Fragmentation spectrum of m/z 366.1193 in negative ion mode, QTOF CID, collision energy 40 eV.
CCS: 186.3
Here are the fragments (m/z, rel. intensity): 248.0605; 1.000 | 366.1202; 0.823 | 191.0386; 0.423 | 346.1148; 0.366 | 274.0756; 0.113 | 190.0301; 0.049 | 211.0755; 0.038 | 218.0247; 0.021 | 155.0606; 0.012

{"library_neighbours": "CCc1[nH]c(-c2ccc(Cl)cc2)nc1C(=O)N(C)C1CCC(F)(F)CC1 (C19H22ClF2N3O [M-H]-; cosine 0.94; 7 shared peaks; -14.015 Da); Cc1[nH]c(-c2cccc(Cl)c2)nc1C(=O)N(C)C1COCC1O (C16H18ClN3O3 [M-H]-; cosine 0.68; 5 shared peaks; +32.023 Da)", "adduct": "[M-H]-", "neutral_mass": "367.1263", "formula": "C18H20ClF2N3O", "fragments": "346.1148 C18H18ClFN3O-; 274.0756 C14H13ClN3O-; 248.0605 C12H11ClN3O-; 211.0755 C12H9N3O-; 191.0386 C10H8ClN2-", "smiles": "Cc1[nH]c(-c2cccc(Cl)c2)nc1C(=O)N(C)C1CCC(F)(F)CC1", "name": "2-(3-chlorophenyl)-N-(4,4-difluorocyclohexyl)-N,5-dimethyl-1H-imidazole-4-carboxamide"}
